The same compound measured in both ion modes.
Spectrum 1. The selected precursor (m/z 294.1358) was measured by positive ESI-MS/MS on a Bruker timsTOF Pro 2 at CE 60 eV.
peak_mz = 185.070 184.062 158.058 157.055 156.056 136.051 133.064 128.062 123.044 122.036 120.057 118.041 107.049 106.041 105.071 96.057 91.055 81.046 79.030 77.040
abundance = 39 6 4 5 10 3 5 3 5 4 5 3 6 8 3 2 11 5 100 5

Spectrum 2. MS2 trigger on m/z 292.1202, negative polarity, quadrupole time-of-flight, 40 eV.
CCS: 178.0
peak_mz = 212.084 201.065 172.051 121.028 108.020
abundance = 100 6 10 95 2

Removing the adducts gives 293.1285 from 294.1358 as [M+H]+; 293.1275 from 292.1202 as [M-H]-.
Molecular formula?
C16H15N5O
Main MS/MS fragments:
from the [M-H]- precursor, 212.084 C12H10N3O-; 201.065 C9H7N5O-; 121.028 C5H3N3O-
Structural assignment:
O=C(Nc1cc(CCc2ccccc2)n[nH]1)c1cnccn1
